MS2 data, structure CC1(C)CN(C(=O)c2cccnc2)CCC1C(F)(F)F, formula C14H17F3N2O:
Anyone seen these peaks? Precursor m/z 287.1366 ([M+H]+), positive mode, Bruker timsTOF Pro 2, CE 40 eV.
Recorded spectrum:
Peak	ProductMz	int	Annotation
1	80.050	135	C5H6N+
2	108.045	999	C6H6NO+
3	180.100	154	C8H13F3N+
4	287.137	126	C14H18F3N2O+
CCS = 166.7
